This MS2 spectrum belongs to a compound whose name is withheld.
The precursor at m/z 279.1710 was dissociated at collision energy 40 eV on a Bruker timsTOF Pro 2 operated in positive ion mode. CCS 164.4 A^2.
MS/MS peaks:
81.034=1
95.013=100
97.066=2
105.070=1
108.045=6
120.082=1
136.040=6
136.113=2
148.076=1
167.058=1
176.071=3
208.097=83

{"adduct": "[M+H]+", "formula": "C15H22N2O3", "smiles": "COC1CC(CN2CCCC2)N(C(=O)c2ccoc2)C1"}
